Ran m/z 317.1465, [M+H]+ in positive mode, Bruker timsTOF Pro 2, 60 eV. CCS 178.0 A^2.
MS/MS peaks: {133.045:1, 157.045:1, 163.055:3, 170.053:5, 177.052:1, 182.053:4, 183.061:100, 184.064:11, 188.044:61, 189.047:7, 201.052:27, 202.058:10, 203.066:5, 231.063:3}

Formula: C18H18F2N2O
Name: (3R)-1-{2,4'-difluoro-2'-methyl-[1,1'-biphenyl]-4-carbonyl}pyrrolidin-3-amine
Smiles: Cc1cc(F)ccc1-c1ccc(C(=O)N2CCC(N)C2)cc1F
